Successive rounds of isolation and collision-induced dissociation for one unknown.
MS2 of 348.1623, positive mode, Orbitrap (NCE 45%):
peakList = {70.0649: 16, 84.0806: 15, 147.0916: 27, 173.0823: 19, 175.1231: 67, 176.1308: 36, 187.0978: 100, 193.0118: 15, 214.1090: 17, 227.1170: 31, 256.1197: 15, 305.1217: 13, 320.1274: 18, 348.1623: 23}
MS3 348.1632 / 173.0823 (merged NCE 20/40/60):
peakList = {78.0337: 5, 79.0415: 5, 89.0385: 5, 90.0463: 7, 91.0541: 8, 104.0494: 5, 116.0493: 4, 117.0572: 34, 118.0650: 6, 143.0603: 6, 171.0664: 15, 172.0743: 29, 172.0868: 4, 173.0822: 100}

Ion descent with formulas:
C17H20F2N5O+, minus C8H11F2NO gives C9H9N4+
ADDUCT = [M+H]+
FORMULA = C17H19F2N5O
NAME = 2,2-difluoro-1-{4-[3-(pyridin-3-yl)-1H-pyrazol-5-yl]piperazin-1-yl}pent-4-en-1-one
SMILES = C=CCC(F)(F)C(=O)N1CCN(c2cc(-c3cccnc3)[nH]n2)CC1
